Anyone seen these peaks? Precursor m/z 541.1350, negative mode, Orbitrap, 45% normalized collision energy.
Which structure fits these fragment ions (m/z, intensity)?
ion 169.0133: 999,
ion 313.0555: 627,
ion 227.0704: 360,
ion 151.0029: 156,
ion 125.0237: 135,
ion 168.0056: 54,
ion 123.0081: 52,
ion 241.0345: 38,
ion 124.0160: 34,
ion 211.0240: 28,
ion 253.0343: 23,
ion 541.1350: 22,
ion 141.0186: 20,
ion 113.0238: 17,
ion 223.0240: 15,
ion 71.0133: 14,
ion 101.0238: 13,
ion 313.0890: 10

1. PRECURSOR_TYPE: [M-H]-
2. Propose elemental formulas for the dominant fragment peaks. 313.0555 C13H13O9-, 227.0704 C14H11O3-, 169.0133 C7H5O5-, 151.0029 C7H3O4-, 125.0237 C6H5O3-
3. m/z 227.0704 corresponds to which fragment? C14H11O3-
4. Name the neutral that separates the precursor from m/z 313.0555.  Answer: C14H12O3
5. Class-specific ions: 169.0133 = gallate
6. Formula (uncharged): C27H26O12
7. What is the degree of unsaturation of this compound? 15
8. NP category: Shikimates and Phenylpropanoids / Stilbenoids
9. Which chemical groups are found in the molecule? ester, phenol, alcohol, glycoside, benzene ring
10. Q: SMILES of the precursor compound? O=C(OCC1OC(Oc2ccc(C=Cc3cc(O)cc(O)c3)cc2)C(O)C(O)C1O)c1cc(O)c(O)c(O)c1
11. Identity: Resveratrol 4'-(6-galloylglucoside)
